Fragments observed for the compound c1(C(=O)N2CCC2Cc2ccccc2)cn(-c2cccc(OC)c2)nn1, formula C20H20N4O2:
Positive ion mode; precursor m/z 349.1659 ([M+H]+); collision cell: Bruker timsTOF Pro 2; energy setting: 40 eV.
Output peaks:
174.0555/999 146.0605/956 91.0549/729 159.0320/540 131.0860/467 116.0550/396 133.0526/327 134.0602/209 129.0702/181 119.0497/149 148.0745/143 209.0842/141 131.0376/125 132.0446/110 176.0704/107 107.0500/99
